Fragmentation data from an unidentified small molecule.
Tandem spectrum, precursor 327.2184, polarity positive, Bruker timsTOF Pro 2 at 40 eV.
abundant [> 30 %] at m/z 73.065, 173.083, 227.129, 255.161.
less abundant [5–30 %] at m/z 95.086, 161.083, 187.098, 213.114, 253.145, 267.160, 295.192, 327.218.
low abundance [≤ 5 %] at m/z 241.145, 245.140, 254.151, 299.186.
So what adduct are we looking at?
[M+H]+
What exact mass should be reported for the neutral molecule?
326.2107
Label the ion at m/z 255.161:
C15H19N4+
What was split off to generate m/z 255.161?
C4H8O
MolecularFormula:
C19H26N4O
From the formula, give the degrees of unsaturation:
9
Structural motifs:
methoxy, aniline nitrogen, benzene ring, pyrrolidine
Structure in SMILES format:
COC(C)Cn1c(-c2ccccc2)nnc1N1CCC2(CCC2)C1
